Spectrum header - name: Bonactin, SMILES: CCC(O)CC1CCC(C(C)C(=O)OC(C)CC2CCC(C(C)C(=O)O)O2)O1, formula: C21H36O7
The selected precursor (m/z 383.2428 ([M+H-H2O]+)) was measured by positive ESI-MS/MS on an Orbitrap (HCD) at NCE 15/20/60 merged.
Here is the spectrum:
strong (>30%): 55.054 [C4H7+] 81.070 [C6H9+] 93.070 [C7H9+] 125.096 [C8H13O+] 167.107 [C10H15O2+] 181.122 [C11H17O2+] 185.117 [C10H17O3+] 199.133 [C11H19O3+]
medium (5-30%): 67.054 [C5H7+] 69.033 [C4H5O+] 69.070 [C5H9+] 79.054 [C6H7+] 97.101 [C7H13+] 107.085 [C8H11+] 111.080 [C7H11O+] 143.070 [C7H11O3+]
